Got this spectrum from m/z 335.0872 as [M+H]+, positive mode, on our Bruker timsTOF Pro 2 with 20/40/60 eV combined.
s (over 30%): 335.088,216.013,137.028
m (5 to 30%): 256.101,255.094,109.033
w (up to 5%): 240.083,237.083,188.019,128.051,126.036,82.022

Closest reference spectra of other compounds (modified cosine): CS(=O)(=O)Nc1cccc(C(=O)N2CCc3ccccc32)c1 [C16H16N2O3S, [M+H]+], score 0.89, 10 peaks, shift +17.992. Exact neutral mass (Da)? 334.0787. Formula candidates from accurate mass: C13H16F2N2O4S (+0.1 ppm), C8H17ClF2N6O2S (+2.7 ppm), C16H15FN2O3S (+3.5 ppm), C19H11F5 (+5.5 ppm); 98 CHNOPSFCl formulas within 10 ppm. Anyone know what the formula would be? C16H15FN2O3S. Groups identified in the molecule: amide; aniline nitrogen; sulfonamide; benzene ring; aryl fluoride. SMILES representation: CS(=O)(=O)Nc1cc(C(=O)N2CCc3ccccc32)ccc1F.
